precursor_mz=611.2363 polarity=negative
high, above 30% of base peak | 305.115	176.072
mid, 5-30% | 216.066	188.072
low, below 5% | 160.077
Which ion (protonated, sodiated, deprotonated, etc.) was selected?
[2M-H]-
Molecular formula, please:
C15H18N2O5
Which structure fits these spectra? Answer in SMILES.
CN(CC(=O)O)C(=O)COc1ccc(N2CCCC2=O)cc1
Instrument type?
Bruker timsTOF Pro 2
Which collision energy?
stepped 20/40/60 eV
Collision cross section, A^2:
227.9
